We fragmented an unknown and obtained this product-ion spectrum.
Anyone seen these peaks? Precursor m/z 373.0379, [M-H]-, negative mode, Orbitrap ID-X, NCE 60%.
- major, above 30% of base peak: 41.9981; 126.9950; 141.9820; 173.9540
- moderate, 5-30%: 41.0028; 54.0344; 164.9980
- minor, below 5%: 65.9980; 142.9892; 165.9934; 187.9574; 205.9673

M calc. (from [M-H]-): 373.0379 + 1.0073 = 374.0452 Da
Taking C13H15ClN4O5S from the 92 candidates at 5 ppm (0.0 ppm error, RDBE 8).
So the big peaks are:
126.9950 C6H4ClO-, loss of C7H10N4O4S
41.9981 CNO-, loss of C12H14ClN3O4S; cyanate
41.0028 C2HO-, loss of C11H13ClN4O4S
For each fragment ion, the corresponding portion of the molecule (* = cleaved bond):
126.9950 *Oc1ccc(Cl)cc1*
Correct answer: COCCOc1ccc(Cl)cc1S(=O)(=O)NC(=O)c1cnnn1C with formula C13H15ClN4O5S
Some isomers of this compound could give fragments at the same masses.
